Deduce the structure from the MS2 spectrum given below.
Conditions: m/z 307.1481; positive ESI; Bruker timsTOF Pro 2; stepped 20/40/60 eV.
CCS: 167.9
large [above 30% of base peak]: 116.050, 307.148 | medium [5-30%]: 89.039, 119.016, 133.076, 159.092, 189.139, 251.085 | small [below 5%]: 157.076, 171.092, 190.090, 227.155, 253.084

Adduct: [M+H]+
Formula: C16H22N2O2S
Smiles: O=S1(=O)CCC(N(Cc2ccccc2C#N)CC(C)C)C1
